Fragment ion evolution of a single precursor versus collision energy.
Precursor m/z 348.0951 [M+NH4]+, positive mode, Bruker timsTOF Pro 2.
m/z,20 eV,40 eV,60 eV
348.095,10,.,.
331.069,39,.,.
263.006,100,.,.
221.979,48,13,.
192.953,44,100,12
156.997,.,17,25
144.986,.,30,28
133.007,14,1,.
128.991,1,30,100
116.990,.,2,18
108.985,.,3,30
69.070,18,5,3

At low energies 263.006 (C9H9ClFN2O2S+) dominates the spectrum; 128.991 (C6H3ClF+) does so at high energies.
FRAGMENTS	331.069 C14H17ClFN2O2S+; 263.006 C9H9ClFN2O2S+; 221.979 C7H6ClFNO2S+; 192.953 C6H3ClFO2S+; 133.007 C3H5N2O2S+; 128.991 C6H3ClF+; 69.070 C5H9+
FORMULA	C14H16ClFN2O2S
SMILES	CC(C1CC1)N(CCC#N)S(=O)(=O)c1ccc(F)cc1Cl
